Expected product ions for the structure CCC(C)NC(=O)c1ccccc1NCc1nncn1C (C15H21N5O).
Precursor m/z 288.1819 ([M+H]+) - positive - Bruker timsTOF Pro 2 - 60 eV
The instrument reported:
**Intense, > 30 %** 132.045 [C8H6NO+]; 105.034 [C7H5O+]; 77.039 [C6H5+]
**Moderate, 5–30 %** 104.050 [C7H6N+]; 92.049 [C6H6N+]; 84.056 [C3H6N3+]
**Faint, ≤ 5 %** 131.061 [C8H7N2+]; 120.045 [C7H6NO+]
CCS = 170.6
